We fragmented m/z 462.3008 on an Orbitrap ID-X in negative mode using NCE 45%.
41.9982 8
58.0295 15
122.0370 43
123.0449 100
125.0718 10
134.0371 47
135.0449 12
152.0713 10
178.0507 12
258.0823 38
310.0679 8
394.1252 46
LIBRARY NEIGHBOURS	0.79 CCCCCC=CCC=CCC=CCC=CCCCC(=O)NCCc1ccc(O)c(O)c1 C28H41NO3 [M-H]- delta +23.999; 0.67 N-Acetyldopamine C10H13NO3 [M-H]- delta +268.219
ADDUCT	[M-H]-
FORMULA	C30H41NO3
FRAGMENTS	178.0507 C9H8NO3-, 152.0713 C8H10NO2-, 135.0449 C8H7O2-, 134.0371 C8H6O2-, 123.0449 C7H7O2-, 122.0370 C7H6O2-, 58.0295 C2H4NO-, 41.9982 CNO-
SMILES	CCC=CCC=CCC=CCC=CCC=CCC=CCCC(=O)NCCc1ccc(O)c(O)c1
NAME	dopamine-C22:6
